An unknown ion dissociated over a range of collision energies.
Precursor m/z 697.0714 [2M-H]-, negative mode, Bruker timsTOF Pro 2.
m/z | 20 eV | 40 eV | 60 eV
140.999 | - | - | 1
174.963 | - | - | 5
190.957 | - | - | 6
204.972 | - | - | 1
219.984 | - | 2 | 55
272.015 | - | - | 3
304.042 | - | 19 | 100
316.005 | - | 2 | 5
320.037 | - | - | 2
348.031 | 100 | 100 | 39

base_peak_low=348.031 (C13H15ClNO6S-); base_peak_high=304.042 (C12H15ClNO4S-)
1. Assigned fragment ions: 348.031 C13H15ClNO6S-, 304.042 C12H15ClNO4S-, 219.984 C7H7ClNO3S-
2. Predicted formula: C13H16ClNO6S
3. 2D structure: COc1ccc(Cl)cc1S(=O)(=O)N1CCCC(O)(C(=O)O)C1
